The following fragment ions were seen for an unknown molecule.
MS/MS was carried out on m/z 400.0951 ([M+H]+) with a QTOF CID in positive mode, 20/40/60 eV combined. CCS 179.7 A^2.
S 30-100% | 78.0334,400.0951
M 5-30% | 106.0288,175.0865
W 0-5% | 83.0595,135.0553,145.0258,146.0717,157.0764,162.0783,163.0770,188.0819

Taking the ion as [M+H]+, the neutral mass is 400.0951 - 1.0073 = 399.0878 Da.
189 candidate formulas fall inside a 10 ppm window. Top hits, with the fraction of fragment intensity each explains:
C16H15F2N3O7 0.0 ppm, 100%
C12H11F6N7O2 0.0 ppm, 100%
C17H16F3N3O3S +3.4 ppm, 100%
Explained-intensity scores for C17H16F3N3O3S and C16H15F2N3O7 are indistinguishable; the molecular formula is C17H16F3N3O3S (+3.4 ppm, RDBE 10).
Peak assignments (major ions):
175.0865 C10H11N2O+, loss of C7H6F3NO2S
145.0258 C7H4F3+, loss of C10H13N3O3S
135.0553 C7H7N2O+, loss of C10H10F3NO2S
106.0288 C6H4NO+, loss of C11H13F3N2O2S
78.0334 C5H4N+, loss of C12H13F3N2O3S
Substructure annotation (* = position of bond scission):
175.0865 *C1CCN(C(=O)c2ccccn2)C1
145.0258 *c1ccccc1C(F)(F)F
106.0288 *C(=O)c1ccccn1
78.0334 *c1ccccn1
Structure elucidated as O=C(c1ccccn1)N1CCC(NS(=O)(=O)c2ccccc2C(F)(F)F)C1; its formula is C17H16F3N3O3S.
